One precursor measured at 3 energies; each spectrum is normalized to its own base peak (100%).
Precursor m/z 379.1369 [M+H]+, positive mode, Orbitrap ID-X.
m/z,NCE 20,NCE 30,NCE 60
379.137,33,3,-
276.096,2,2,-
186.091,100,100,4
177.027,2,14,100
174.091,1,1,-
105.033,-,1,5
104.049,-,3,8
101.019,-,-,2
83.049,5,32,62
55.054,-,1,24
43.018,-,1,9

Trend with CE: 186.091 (C12H12NO+) dominant early, 177.027 (C6H4F3N2O+) dominant late.
formula	C18H17F3N4O2
smiles	Cc1oc(-c2ccccc2)nc1CCNC(=O)c1cn(C)nc1C(F)(F)F
